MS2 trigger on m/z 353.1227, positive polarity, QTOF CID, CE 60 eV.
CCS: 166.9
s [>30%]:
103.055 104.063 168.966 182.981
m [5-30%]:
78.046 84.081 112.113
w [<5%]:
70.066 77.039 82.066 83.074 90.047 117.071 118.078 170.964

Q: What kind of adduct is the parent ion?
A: [M+H]+
Q: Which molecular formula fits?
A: C17H25BrN2O
Q: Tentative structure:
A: CC(CC(=O)N1CCCC(C(C)N)C1)c1ccccc1Br
